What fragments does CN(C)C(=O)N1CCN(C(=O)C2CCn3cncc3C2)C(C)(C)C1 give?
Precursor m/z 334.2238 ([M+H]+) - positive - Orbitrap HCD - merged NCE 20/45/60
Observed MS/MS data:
strong (>30%): 72.0443 121.0760 141.1023 149.0710 334.2236
medium (5-30%): 94.0651 98.0964 104.0494 169.1337 192.1133
weak (<5%): 148.0870 245.1764
